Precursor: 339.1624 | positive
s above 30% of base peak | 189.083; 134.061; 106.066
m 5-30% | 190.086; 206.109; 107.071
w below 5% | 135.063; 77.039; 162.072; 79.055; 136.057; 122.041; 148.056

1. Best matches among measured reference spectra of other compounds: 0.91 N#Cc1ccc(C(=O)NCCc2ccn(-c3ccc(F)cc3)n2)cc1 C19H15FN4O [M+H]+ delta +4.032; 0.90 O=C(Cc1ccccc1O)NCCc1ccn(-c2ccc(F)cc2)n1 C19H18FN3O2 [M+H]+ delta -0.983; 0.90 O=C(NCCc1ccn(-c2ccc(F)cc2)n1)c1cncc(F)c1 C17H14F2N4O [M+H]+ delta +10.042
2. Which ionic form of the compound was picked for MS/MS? [M+H]+
3. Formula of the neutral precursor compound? C19H19FN4O
4. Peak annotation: 206.109 C11H13FN3+; 189.083 C11H10FN2+; 134.061 C8H8NO+; 79.055 C6H7+; 77.039 C6H5+
5. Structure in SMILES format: Cc1ccc(CC(=O)NCCc2ccn(-c3ccc(F)cc3)n2)cn1
6. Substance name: N-{2-[1-(4-fluorophenyl)-1H-pyrazol-3-yl]ethyl}-2-(6-methylpyridin-3-yl)acetamide
7. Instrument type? Bruker timsTOF Pro 2
8. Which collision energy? 40 eV
9. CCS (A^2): 174.2
